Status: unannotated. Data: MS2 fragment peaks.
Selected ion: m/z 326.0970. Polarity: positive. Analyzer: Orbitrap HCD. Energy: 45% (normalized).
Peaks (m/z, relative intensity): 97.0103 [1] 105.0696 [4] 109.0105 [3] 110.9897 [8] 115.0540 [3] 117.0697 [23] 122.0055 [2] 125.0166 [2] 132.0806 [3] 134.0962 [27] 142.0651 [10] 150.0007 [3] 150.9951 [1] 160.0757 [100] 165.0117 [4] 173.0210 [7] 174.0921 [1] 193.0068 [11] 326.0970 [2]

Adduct [M+H]+ -> M = 326.0970 - 1.0073 = 325.0897 Da
34 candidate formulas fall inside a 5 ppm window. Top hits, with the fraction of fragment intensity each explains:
C14H16FN3O3S +0.3 ppm, 96%
C9H17ClFN7OS +2.9 ppm, 95%
C17H15N3O2S +3.8 ppm, 96%
Result: C17H15N3O2S (+3.8 ppm, RDBE 12). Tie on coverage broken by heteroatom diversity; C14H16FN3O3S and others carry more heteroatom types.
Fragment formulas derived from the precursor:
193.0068 C8H5N2O2S+, loss of C9H11N
160.0757 C10H10NO+, loss of C7H6N2OS
142.0651 C10H8N+, loss of C7H8N2O2S
134.0962 C9H12N+, loss of C8H4N2O2S
117.0697 C9H9+, loss of C8H7N3O2S
Fragment-to-structure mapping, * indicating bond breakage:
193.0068 *C(=O)Cc1nnc(-c2ccsc2)o1
160.0757 *C(=O)N1CCc2ccccc2C1
134.0962 *N1CCc2ccccc2C1
117.0697 *CCc1ccccc1C*
The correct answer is 1-(1,2,3,4-TETRAHYDROISOQUINOLIN-2-YL)-2-[5-(THIOPHEN-3-YL)-1,3,4-OXADIAZOL-2-YL]ETHAN-1-ONE, C17H15N3O2S, SMILES O=C(Cc1nnc(-c2ccsc2)o1)N1CCc2ccccc2C1.
